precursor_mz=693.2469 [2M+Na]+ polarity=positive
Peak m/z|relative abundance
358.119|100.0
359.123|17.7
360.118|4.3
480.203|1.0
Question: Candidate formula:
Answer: C18H22ClNO3
Question: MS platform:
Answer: Bruker timsTOF Pro 2
Question: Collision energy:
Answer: 60 eV
Question: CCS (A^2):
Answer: 276.3
